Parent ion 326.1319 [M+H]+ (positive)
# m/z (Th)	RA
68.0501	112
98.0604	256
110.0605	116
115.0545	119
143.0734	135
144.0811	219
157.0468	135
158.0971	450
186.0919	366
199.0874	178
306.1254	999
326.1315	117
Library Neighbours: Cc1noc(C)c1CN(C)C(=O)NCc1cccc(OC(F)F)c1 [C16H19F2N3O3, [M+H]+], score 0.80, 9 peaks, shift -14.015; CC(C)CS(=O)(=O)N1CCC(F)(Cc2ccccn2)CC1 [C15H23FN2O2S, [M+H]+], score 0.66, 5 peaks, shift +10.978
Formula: C15H17F2N3O3
Smiles: Cc1noc(C)c1CNC(=O)NCc1cccc(OC(F)F)c1
Instrument: Bruker timsTOF Pro 2
Collision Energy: stepped 20/40/60 eV
Ccs: 164.8
